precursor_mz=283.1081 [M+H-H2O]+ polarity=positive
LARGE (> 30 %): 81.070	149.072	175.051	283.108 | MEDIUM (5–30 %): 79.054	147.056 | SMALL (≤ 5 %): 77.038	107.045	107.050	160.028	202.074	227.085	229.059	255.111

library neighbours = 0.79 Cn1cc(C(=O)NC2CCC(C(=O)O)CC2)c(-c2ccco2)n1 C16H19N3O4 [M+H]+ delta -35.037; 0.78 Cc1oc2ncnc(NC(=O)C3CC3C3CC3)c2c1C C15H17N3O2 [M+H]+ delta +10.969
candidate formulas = C16H16N2O4 (+1.3 ppm), C14H18F2N2OS (+2.0 ppm), C8H20N4O6S (+3.4 ppm), C14H21O5P (-4.2 ppm); 43 CHNOPSFCl formulas within 10 ppm
formula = C16H16N2O4
fragments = 175.051 C9H7N2O2+; 149.072 C8H9N2O+; 147.056 C8H7N2O+; 81.070 C6H9+; 79.054 C6H7+
smiles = COc1ccc(C#N)cc1NC(=O)C1CC=CCC1C(=O)O
name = 6-[(5-cyano-2-methoxyphenyl)carbamoyl]cyclohex-3-ene-1-carboxylic acid
instrument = Bruker timsTOF Pro 2
collision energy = 20 eV
ccs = 168.5
